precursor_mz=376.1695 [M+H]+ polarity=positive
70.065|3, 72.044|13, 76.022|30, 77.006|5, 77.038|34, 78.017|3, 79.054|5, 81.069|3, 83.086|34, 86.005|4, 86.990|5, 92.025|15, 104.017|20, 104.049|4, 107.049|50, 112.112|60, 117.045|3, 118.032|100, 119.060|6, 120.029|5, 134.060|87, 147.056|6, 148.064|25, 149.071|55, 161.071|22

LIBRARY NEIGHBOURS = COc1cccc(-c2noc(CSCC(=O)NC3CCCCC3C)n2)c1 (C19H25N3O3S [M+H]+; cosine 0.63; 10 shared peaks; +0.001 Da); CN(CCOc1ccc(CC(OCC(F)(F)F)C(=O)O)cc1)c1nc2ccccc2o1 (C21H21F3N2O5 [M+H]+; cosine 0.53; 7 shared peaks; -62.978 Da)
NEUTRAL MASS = 375.1617
CANDIDATE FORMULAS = C19H25N3O3S (+1.5 ppm), C17H22FN7S (-5.1 ppm), C14H31FNO5PS (-6.0 ppm), C13H30NO9P (-9.6 ppm), C14H23ClFN7O2 (+9.7 ppm); 82 CHNOPSFCl formulas within 10 ppm
FORMULA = C19H25N3O3S
FRAGMENTS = 149.071 C8H9N2O+, 118.032 C4H8NOS+, 112.112 C7H14N+
GROUPS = amide, methoxy, thioether, benzene ring
SMILES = COc1cccc(-c2noc(CSCC(=O)N(C)C3CCCCC3)n2)c1
INSTRUMENT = Bruker timsTOF Pro 2
COLLISION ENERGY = 60 eV
CCS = 193.3
